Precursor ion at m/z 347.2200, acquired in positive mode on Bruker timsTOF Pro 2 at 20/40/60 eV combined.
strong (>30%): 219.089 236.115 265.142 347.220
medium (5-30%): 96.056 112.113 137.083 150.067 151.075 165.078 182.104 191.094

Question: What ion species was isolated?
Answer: [M+H]+
Question: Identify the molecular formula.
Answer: C17H26N6O2
Question: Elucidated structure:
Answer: Cc1nnc2n1CC(C(N)=O)N(C(=O)C1CN(C3CCCCC3)C1)C2
